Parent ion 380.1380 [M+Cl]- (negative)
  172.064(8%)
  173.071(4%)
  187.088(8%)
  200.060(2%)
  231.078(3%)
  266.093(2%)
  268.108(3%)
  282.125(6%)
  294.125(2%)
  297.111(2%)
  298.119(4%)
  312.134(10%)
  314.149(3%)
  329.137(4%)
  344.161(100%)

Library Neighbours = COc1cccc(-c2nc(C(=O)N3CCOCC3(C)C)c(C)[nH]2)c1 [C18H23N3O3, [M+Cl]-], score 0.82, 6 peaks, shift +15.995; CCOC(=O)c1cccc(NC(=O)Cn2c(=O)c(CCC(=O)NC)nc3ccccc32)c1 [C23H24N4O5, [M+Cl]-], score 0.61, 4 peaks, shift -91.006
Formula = C18H23N3O4
Fragments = 344.161 C18H22N3O4-; 312.134 C17H18N3O3-; 282.125 C16H16N3O2-; 187.088 C11H11N2O-; 173.071 C10H9N2O-
Smiles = COc1cccc(-c2nc(C(=O)N3CC(OC)CC3CO)c(C)[nH]2)c1
Instrument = Bruker timsTOF Pro 2
Collision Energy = 20/40/60 eV combined
Ccs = 269.9
